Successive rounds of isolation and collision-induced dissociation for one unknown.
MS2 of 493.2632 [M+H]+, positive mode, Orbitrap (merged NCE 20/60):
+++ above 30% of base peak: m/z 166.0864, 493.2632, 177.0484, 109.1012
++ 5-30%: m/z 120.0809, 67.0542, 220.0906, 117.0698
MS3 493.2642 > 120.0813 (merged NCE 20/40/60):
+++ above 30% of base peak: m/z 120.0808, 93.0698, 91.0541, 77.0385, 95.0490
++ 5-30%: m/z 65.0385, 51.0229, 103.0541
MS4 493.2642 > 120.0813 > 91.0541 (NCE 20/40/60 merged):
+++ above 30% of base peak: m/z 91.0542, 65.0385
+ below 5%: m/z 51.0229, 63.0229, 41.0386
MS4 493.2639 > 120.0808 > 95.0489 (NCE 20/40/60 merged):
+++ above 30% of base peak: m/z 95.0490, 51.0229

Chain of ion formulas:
C28H37N4O2S+ -(C20H27N3O2S)-> C8H10N+ -(CH3N)-> C7H7+
Formula: C28H36N4O2S
Class: Organoheterocyclic compounds > Diazinanes > Piperazines
Smiles: C1CN(CC2CCCCC2CN2C(=O)C3C4CCC(C4)C3C2=O)CCN1c1nsc2ccccc12
Name: Lurasidone
